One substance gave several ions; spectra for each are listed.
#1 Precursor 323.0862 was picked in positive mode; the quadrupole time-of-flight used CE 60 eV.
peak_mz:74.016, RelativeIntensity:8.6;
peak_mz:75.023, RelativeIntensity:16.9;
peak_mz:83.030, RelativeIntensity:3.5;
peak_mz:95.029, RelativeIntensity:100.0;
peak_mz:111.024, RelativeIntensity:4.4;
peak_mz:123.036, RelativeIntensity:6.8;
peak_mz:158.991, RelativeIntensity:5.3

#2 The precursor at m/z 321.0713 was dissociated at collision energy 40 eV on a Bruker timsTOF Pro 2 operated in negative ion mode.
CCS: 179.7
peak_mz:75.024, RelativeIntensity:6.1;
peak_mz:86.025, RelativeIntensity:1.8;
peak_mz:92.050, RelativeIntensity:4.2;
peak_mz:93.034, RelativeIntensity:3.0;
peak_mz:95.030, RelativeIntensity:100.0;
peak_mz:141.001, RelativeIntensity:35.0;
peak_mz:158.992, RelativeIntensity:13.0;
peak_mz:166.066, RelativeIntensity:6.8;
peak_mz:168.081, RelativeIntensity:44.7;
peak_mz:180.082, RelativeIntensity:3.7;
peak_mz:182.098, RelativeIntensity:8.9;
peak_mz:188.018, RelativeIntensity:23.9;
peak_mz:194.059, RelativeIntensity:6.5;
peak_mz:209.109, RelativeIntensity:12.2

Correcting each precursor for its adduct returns 322.0789 from 323.0862 as [M+H]+; 322.0786 from 321.0713 as [M-H]-.
Formula	C15H15FN2O3S
Fragments	from the [M-H]- precursor, 158.992 C6H4FO2S-; 141.001 C6H5O2S-; 95.030 C6H4F-; 92.050 C6H6N-; 75.024 C6H3-
Name	2-(N-methyl-2-fluorobenzenesulfonamido)-N-phenylacetamide
Smiles	CN(CC(=O)Nc1ccccc1)S(=O)(=O)c1ccccc1F
